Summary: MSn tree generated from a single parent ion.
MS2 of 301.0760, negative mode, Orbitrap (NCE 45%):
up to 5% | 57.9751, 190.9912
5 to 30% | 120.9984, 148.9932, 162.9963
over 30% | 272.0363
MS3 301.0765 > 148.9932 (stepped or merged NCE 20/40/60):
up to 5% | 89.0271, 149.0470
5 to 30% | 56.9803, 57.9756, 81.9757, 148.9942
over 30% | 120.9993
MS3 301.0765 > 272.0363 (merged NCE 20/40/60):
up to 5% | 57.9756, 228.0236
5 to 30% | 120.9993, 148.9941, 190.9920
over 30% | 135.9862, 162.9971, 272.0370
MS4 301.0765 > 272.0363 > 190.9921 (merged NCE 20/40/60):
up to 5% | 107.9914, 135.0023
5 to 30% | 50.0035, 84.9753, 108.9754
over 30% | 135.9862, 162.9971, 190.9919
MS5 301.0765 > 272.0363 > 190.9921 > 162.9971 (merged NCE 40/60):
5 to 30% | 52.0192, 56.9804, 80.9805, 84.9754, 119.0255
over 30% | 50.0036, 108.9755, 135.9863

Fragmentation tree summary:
C14H13N4O2S- -(C2H5)-> C12H8N4O2S- -(C4H5N2)-> C8H3N2O2S- -(CO)-> C7H3N2OS-
Q: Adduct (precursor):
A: [M-H]-
Q: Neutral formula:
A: C14H14N4O2S
Q: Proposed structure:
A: CCOc1ccc2nc(NC(=O)c3ccnn3C)sc2c1
